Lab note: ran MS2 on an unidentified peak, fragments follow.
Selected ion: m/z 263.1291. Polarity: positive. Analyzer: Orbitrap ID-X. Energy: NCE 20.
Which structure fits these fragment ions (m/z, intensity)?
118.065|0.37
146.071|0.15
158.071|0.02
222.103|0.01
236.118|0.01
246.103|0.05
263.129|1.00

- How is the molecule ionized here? [M+H]+
- Monoisotopic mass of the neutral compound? 262.1218
- What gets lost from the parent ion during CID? H3N (ammonia) to 246.103
- What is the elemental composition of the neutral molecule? C16H14N4
- Calculate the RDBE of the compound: 12
- Compound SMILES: c1cncc(C2CC2Nc2ncnc3ccccc23)c1
